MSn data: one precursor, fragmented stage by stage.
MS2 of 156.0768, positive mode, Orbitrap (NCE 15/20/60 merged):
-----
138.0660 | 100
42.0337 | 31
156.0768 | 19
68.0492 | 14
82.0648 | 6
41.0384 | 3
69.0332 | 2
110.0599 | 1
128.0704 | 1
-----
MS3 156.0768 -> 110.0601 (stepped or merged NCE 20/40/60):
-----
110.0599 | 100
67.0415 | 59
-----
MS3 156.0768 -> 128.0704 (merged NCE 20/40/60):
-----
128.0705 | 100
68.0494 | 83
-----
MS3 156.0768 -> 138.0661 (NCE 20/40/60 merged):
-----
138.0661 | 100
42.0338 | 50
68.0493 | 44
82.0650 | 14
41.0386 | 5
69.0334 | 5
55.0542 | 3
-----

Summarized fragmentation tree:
C6H10N3O2+ -(H2N2O)-> C6H8NO+
C6H10N3O2+ -(N2)-> C6H10NO2+
C6H10N3O2+ -(H2O)-> C6H8N3O+
Which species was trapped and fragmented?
[M+H]+
Which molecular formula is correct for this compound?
C6H9N3O2
Give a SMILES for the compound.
n1nn(C)cc1CCC(=O)O
